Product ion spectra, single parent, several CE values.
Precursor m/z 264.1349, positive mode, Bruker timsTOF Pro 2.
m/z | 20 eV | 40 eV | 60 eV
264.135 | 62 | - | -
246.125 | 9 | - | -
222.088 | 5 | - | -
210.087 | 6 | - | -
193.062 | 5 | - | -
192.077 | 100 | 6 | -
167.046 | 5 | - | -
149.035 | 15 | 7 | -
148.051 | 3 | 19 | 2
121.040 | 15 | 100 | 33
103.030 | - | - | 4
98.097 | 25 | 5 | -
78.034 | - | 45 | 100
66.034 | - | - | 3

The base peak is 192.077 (C9H10N3O2+) when the collision energy is low and 78.034 (C5H4N+) when it is high.
Ionization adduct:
[M+H]+
What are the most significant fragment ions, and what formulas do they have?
192.077 C9H10N3O2+; 149.035 C7H5N2O2+; 148.051 C7H6N3O+; 121.040 C6H5N2O+; 98.097 C6H12N+; 78.034 C5H4N+
Give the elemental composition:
C13H17N3O3
Give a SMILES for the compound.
CCC1CN(C(=O)c2ccc(C(N)=O)cn2)CCO1
